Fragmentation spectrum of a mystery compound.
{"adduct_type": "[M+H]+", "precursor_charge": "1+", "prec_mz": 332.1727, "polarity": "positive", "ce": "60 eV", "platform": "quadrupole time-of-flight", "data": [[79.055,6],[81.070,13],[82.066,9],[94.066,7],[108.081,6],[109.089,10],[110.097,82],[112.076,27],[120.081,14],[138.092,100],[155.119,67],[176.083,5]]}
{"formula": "C16H21N5O3", "smiles": "CC(C(=O)Nc1ccc2[nH]c(=O)[nH]c2c1)N1CCC(C(N)=O)CC1"}
